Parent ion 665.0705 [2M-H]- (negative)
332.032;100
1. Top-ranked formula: C12H10F3N3O3S
2. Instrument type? Bruker timsTOF Pro 2
3. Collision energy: 20 eV
4. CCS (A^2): 260.5
